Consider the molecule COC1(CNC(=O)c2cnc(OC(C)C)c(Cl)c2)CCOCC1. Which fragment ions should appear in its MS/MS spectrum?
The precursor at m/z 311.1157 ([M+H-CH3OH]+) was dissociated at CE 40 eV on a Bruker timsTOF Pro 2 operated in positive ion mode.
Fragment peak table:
    m/z (Th)            I
-------------------------
      72.983         0.04
      79.055         0.05
      97.066         0.12
     114.093         0.04
     127.991         0.17
     155.985         1.00
     156.982         0.04
     198.033         0.04
CCS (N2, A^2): 186.7
